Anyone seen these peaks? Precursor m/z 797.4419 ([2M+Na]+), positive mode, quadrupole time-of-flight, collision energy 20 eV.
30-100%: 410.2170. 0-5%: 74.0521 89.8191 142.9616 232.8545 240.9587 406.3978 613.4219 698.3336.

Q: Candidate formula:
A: C20H29N5O3
Q: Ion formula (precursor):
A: C40H58N10NaO6+
